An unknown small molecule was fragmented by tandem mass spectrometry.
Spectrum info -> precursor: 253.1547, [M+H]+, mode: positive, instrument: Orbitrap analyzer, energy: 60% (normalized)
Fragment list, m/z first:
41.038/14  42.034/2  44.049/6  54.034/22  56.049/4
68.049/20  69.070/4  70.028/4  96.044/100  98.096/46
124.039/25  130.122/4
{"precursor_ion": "C13H21N2O3+", "formula": "C13H20N2O3", "rdbe": "5", "smiles": "COCC1CCN(C(=O)CCc2ccon2)CC1"}
